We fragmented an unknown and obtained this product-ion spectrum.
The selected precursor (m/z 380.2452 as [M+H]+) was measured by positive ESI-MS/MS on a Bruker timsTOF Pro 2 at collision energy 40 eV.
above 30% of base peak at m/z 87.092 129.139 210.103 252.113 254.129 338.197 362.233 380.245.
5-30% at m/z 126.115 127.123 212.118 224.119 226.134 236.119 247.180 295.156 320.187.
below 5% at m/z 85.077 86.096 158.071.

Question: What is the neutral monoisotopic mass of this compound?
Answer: 379.2372
Question: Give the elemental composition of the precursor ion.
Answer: C22H30N5O+
Question: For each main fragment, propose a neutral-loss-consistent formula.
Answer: 254.129 C15H16N3O+, 252.113 C15H14N3O+, 210.103 C13H12N3+
Question: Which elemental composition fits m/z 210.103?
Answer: C13H12N3+
Question: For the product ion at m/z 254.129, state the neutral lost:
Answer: C7H14N2
Question: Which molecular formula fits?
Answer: C22H29N5O
Question: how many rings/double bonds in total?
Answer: 11
Question: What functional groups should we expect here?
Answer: amide; tertiary amine; benzene ring; piperazine; pyrazole; pyrimidine
Question: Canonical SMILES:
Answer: c12ccccc1nn1c(C)c(CCC(=O)N3CCN(C(C)C)CC3)c(C)nc21
Question: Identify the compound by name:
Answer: 3-{2,4-dimethylpyrimido[1,2-b]indazol-3-yl}-1-[4-(propan-2-yl)piperazin-1-yl]propan-1-one
